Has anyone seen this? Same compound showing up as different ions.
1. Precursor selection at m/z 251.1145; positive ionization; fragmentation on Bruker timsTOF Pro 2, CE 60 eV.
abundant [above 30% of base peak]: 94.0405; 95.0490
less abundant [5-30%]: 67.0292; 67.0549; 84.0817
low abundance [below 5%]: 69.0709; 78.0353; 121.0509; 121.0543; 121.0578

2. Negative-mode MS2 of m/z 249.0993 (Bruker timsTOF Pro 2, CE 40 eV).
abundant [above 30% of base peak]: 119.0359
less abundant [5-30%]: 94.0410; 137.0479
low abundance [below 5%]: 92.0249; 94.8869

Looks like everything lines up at 250.1072 from 251.1145 as [M+H]+; 250.1066 from 249.0993 as [M-H]- neutral.
FORMULA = C11H14N4O3
FRAGMENTS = from the [M-H]- precursor, 137.0479 C5H5N4O-; 119.0359 C5H3N4-; 94.0410 C4H4N3-; 92.0249 C4H2N3-
SMILES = Nc1nccnc1C(=O)NC1CCCC1C(=O)O
